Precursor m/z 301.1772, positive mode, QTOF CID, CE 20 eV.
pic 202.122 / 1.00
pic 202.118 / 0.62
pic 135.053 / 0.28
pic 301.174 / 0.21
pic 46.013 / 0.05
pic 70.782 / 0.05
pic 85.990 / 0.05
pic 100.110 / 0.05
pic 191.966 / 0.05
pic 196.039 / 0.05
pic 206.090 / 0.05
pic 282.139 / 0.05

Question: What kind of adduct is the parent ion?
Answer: [M+H]+
Question: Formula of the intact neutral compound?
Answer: C15H20N6O
Question: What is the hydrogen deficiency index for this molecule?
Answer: 9
Question: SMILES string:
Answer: c1(C(=O)NCc2nnn[nH]2)ccc(N2CCCCCC2)cc1
